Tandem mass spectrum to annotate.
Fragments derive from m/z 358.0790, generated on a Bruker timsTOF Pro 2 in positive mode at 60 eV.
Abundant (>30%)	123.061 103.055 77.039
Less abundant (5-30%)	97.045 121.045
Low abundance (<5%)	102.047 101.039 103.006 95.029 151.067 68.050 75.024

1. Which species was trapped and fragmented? [M+H]+
2. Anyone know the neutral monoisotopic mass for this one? 357.0714
3. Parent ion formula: C15H18ClFN3O2S+
4. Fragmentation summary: 123.061 C8H8F+, 121.045 C8H6F+, 103.006 C3H4ClN2+, 101.039 C8H5+
5. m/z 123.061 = C8H8F+
6. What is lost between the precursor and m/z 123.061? C7H10ClN3O2S
7. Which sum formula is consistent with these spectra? C15H17ClFN3O2S
8. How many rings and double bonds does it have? 8
9. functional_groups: sulfonamide; benzene ring; pyrrolidine; pyrazole; aryl fluoride; aryl chloride
10. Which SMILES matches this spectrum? Cc1cc(S(=O)(=O)N2CCC(n3cc(Cl)cn3)C2)cc(C)c1F
